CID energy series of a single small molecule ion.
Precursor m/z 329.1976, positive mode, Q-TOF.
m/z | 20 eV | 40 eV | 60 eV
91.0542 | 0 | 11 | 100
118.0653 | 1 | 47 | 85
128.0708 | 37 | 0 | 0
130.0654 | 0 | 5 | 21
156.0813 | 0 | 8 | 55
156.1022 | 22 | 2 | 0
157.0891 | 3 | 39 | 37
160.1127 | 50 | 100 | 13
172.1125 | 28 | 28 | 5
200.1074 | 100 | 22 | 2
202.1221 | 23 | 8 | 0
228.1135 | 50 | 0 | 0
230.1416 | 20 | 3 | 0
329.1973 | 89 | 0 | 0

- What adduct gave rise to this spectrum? [M+H]+
- Interpreted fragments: 228.1135 C13H14N3O+, 128.0708 C6H10NO2+, 91.0542 C7H7+
- Molecular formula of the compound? C18H24N4O2
- Proposed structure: c1(C(=O)N2CCOC(C)C2)nnn(-c2ccc(C)cc2)c1C(C)C
